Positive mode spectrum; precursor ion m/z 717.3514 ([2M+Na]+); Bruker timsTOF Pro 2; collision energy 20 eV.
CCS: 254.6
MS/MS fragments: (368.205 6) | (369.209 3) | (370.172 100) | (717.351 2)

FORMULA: C16H24F3N3O2
